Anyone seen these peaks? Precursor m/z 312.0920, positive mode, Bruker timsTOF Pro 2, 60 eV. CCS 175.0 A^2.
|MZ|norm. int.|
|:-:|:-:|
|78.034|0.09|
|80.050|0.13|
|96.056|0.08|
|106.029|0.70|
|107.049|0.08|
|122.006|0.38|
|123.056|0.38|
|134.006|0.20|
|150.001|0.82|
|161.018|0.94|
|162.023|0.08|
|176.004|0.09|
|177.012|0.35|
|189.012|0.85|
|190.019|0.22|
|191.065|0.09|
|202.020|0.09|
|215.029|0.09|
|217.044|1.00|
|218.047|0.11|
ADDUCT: [M+H]+
NEUTRAL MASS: 311.0841
CANDIDATE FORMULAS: C15H13N5OS (+2.1 ppm), C7H17F3N3O5P (-3.4 ppm), C14H17NO5S (+6.4 ppm), C12H23ClNO2PS (-9.1 ppm); 54 CHNOPSFCl formulas within 10 ppm
FORMULA: C15H13N5OS
SMILES: Nc1nccnc1C(=O)Nc1ccc2nc(C3CC3)sc2c1
